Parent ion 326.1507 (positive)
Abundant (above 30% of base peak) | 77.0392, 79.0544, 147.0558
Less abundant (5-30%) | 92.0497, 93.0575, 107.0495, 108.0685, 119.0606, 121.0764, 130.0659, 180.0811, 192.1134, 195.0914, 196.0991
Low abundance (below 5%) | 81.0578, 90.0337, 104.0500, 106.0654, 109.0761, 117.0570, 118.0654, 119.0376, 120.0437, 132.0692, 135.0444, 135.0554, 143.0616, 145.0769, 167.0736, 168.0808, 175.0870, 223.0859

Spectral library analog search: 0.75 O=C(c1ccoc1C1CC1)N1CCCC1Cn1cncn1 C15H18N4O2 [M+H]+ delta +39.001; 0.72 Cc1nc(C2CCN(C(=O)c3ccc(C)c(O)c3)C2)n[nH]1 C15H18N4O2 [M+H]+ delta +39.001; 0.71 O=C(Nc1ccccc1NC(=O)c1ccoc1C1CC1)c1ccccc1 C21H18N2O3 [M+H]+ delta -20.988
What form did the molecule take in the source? [M+H]+
Predicted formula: C18H19N3O3
Structure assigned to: 2-(furan-2-yl)-N-[3-(2-oxo-1,3-diazinan-1-yl)phenyl]cyclopropane-1-carboxamide
Structure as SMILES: O=C(Nc1cccc(N2CCCNC2=O)c1)C1CC1c1ccco1
Instrument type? Bruker timsTOF Pro 2
CE: 60 eV
CCS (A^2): 185.9
